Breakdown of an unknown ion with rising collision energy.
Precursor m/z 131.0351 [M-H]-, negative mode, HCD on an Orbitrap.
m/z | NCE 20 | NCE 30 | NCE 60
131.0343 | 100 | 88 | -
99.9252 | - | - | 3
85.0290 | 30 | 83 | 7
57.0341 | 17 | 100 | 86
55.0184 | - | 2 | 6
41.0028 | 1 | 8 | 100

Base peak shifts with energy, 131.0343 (C5H7O4-) first, then 41.0028 (C2HO-) at the top of the ramp.
What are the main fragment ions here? 85.0290 C4H5O2-; 57.0341 C3H5O-; 41.0028 C2HO-
Elemental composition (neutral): C5H8O4
Putative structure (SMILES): C(=O)(O)C1(O)CCOC1
